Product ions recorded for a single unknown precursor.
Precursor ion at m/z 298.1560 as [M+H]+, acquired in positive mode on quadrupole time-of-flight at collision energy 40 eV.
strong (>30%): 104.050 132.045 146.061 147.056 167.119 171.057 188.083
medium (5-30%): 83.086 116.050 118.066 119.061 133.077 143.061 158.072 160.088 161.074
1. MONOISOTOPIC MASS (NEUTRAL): 297.1477
2. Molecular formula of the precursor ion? C17H20N3O2+
3. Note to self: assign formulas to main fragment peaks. 188.083 C10H10N3O+; 147.056 C8H7N2O+; 146.061 C9H8NO+; 132.045 C8H6NO+; 104.050 C7H6N+
4. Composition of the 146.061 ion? C9H8NO+
5. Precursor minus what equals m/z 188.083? C7H10O
6. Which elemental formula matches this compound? C17H19N3O2
7. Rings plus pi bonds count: 10
8. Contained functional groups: benzene ring; indole
9. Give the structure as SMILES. n1oc(C2CCCCC2)nc1COc1ccc2[nH]ccc2c1
